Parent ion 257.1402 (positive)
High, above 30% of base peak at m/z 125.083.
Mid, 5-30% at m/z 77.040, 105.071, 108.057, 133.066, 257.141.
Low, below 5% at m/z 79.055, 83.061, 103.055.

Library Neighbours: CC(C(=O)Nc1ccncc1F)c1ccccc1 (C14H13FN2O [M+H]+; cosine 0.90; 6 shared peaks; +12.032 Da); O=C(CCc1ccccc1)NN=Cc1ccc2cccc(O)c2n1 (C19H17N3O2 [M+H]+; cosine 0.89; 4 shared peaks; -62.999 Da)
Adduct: [M+H]+
Formula: C14H16N4O
Fragments: 133.066 C9H9O+; 125.083 C5H9N4+; 105.071 C8H9+
Groups: benzene ring; pyrimidine
Smiles: Cc1cc(NC2CCOc3ccccc32)nc(N)n1
Instrument: Bruker timsTOF Pro 2
Collision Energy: stepped 20/40/60 eV
Ccs: 164.5
